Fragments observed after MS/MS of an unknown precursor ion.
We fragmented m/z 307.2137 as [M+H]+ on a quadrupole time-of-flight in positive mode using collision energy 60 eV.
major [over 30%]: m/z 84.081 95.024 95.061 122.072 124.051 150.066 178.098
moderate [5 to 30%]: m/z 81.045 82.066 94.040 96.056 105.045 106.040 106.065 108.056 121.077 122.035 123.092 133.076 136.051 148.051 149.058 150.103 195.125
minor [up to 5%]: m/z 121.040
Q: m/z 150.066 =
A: C7H8N3O+
Q: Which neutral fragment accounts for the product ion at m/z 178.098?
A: C7H15NO
Q: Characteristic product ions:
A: 84.081 = tetrahydropyridinium (piperidine type)
Q: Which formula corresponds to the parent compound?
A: C16H26N4O2
Q: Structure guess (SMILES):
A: CCCC(=O)NC1CCCN(c2cncc(OC(C)C)n2)C1
